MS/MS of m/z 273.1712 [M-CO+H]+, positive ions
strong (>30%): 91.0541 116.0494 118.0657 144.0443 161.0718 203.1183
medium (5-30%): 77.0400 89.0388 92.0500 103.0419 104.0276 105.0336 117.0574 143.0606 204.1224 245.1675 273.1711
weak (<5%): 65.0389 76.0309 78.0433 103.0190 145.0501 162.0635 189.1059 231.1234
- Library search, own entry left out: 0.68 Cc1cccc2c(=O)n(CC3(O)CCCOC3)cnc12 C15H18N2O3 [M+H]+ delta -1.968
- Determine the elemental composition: C16H20N4O2
- Which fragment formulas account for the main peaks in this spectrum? 203.1183 C12H15N2O+, 161.0718 C9H9N2O+, 144.0443 C9H6NO+, 143.0606 C9H7N2+, 118.0657 C8H8N+, 116.0494 C8H6N+, 103.0419 C7H5N+, 91.0541 C7H7+
- Molecule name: 2-(2-methylpyridin-3-yl)-N-[(1S,2R)-2-(1H-pyrazol-4-yloxy)cyclopentyl]acetamide
- Canonical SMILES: Cc1ncccc1CC(=O)NC1CCCC1Oc1cn[nH]c1
- Instrument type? Bruker timsTOF Pro 2
- Collision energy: 20/40/60 eV combined
- Collision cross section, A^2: 167.3
